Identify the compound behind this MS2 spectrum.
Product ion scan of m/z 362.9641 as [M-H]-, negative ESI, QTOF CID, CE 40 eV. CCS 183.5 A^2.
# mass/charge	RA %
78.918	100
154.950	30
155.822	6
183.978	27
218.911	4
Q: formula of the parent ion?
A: C11H12BrN2O5S-
Q: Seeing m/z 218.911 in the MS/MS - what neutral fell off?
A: C5H8N2O3
Q: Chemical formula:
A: C11H13BrN2O5S
Q: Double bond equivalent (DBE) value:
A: 6
Q: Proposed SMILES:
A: CNC(=O)CN(C)S(=O)(=O)c1ccc(C(=O)O)c(Br)c1
